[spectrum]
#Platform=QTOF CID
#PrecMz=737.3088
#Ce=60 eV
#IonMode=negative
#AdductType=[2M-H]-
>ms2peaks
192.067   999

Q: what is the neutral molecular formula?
C21H23NO5
Determine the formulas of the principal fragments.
192.067 C10H10NO3-
SMILES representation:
CCC(CNC(=O)c1ccc2c(c1)OCCCO2)(C(=O)O)c1ccccc1
